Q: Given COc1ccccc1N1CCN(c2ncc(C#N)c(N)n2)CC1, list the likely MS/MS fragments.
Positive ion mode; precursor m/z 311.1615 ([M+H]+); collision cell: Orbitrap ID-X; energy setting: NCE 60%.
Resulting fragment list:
162.0774 100 C7H8N5+
120.0443 35 C7H6NO+
188.0932 33 C9H10N5+
121.0520 18 C7H7NO+
118.0650 12 C8H8N+
150.0914 12 C9H12NO+
137.0457 10
135.0668 10 C6H7N4+
